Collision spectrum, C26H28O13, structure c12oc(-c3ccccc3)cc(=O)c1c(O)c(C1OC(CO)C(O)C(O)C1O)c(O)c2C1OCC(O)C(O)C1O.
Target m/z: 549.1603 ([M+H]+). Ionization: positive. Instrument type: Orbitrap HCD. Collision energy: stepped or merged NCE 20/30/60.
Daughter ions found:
mass | I(rel) | annotation
:-: | :-: | :-:
105.033 | 16 | 
279.066 | 38 | C17H11O4+
291.066 | 23 | C18H11O4+
305.081 | 40 | C19H13O4+
309.076 | 27 | C18H13O5+
317.081 | 17 | 
319.097 | 17 | 
321.076 | 18 | C19H13O5+
329.081 | 13 | 
333.076 | 19 | C20H13O5+
335.092 | 16 | C20H15O5+
345.076 | 13 | C21H13O5+
347.092 | 13 | C21H15O5+
363.086 | 45 | C21H15O6+
375.087 | 42 | C22H15O6+
393.097 | 69 | C22H17O7+
411.108 | 100 | C22H19O8+
465.118 | 18 | C25H21O9+
495.128 | 33 | C26H23O10+
513.139 | 22 | C26H25O11+
